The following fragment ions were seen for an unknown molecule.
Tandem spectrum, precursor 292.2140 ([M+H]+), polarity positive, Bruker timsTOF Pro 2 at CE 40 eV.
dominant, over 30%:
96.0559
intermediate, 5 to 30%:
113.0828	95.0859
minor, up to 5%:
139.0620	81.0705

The [M+H]+ assignment implies a neutral mass of 292.2140 - 1.0073 = 291.2067 Da.
We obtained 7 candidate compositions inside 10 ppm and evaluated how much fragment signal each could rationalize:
C12H26FN5O2 -1.1 ppm, 26%
C15H25N5O +2.8 ppm, 100%
C13H30N3O2P -2.9 ppm, 28%
Since C15H25N5O explains more fragment intensity than any rival, it was chosen (+2.8 ppm, RDBE 6).
Top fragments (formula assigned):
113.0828 C4H9N4+, loss of C11H17NO
96.0559 C4H6N3+, loss of C11H20N2O
95.0859 C7H11+, loss of C8H15N5O
81.0705 C6H9+, loss of C9H17N5O
The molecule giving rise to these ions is C1CCCCC1C1CC1CNC(=O)NCc1ncn(C)n1 (C15H25N5O).
